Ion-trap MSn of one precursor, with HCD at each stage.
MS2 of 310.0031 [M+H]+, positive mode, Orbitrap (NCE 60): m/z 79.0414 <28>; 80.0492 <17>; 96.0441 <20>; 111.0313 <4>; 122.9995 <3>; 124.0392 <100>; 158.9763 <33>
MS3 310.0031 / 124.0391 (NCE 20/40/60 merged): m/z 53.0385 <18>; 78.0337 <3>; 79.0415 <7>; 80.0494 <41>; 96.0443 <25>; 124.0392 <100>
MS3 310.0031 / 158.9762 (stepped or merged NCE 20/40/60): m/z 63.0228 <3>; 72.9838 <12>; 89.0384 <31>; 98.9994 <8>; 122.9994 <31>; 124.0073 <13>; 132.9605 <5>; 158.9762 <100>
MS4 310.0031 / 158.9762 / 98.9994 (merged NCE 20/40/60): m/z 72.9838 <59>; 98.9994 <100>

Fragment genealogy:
C14H10Cl2NO3+, minus C8H4Cl2O gives C6H6NO2+
C14H10Cl2NO3+, minus C7H5NO3 gives C7H5Cl2+, minus C2HCl gives C5H4Cl+
Question: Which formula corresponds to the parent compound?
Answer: C14H9Cl2NO3
Question: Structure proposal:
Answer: O=C(COC(=O)c1ccncc1)c1ccc(Cl)c(Cl)c1
Question: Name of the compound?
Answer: 2-(3,4-dichlorophenyl)-2-oxoethyl isonicotinate
